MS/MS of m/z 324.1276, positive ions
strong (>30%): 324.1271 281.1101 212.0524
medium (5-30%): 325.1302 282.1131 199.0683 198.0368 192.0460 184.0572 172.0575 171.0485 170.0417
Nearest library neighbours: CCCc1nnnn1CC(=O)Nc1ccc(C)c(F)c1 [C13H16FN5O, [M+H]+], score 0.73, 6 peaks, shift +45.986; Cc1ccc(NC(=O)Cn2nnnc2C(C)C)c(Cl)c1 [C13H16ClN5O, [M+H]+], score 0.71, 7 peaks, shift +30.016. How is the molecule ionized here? [M+H]+. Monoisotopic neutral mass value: 323.1194. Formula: C14H15F2N5O2. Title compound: 1-(5,8-difluoro-3,4-dihydro-2H-1,4-benzoxazin-4-yl)-2-[5-(propan-2-yl)-1H-1,2,3,4-tetrazol-1-yl]ethan-1-one. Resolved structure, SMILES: CC(C)c1nnnn1CC(=O)N1CCOc2c(F)ccc(F)c21. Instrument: Bruker timsTOF Pro 2. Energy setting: 20 eV. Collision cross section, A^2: 172.5.
